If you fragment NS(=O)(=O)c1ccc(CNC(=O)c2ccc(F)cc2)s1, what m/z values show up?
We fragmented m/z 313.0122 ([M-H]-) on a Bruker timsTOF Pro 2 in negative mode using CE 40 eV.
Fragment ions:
Tall: [77.9662 [NO2S-]]
Medium: [161.9687 [C4H4NO2S2-] 138.0365 [C7H5FNO-] 79.9817 [H2NO2S-] 110.0071 [C5H4NS-]]
Short: [80.9805 [C4HS-] 92.9829 232.0250 95.0311 [C6H4F-]]
Collision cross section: 177.2
